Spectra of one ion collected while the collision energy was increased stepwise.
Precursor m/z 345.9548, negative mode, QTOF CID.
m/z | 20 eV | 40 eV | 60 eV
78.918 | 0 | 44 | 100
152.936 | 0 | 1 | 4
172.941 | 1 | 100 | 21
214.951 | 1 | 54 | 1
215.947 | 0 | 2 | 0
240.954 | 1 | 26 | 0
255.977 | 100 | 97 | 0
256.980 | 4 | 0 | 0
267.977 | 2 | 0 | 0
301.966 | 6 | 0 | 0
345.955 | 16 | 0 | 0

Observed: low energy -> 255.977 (C10H8BrFNO-) base peak; high energy -> 78.918 (Br-) base peak.
ADDUCT: [M-H]-
FRAGMENTS: 255.977 C10H8BrFNO-; 172.941 C6H3BrF-; 78.918 Br-
FORMULA: C12H11BrFNO3S
SMILES: O=C(NC1(C(=O)O)CCSC1)c1ccc(Br)c(F)c1
